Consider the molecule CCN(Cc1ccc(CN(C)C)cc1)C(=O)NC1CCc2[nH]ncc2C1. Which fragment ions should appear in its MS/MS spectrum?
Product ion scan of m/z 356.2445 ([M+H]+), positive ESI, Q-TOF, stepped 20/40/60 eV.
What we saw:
abundant	148.113 356.245
less abundant	91.055 93.071 120.082 146.061 146.097 174.093 311.187
low abundance	105.071 121.078 145.053
Ion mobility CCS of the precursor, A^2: 181.3
